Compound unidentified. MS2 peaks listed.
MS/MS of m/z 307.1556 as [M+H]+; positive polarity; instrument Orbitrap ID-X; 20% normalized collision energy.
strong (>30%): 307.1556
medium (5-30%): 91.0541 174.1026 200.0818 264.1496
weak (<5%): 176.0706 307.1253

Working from [M+H]+: M = 307.1556 - 1.0073 = 306.1483 Da.
Got 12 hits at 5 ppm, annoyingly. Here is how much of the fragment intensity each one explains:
C18H18N4O +0.9 ppm, 95%
C8H16F2N10O +2.2 ppm, 95%
C15H19FN4O2 -2.9 ppm, 90%
Fragment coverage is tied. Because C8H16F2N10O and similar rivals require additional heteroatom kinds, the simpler C18H18N4O is chosen (+0.9 ppm; RDBE 12).
Can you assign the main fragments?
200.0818 C11H10N3O+, loss of C7H9N
174.1026 C10H12N3+, loss of C8H7NO
91.0541 C7H7+, loss of C11H12N4O; benzyl/tropylium
Suggested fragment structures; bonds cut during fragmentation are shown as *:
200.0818 *C(=O)c1cnn(-c2ccccn2)c1CC
174.1026 *c1cnn(-c2ccccn2)c1CC
91.0541 *Cc1ccccc1
Conclusion: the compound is c1cccc(-n2ncc(C(=O)NCc3ccccc3)c2CC)n1, formula C18H18N4O.
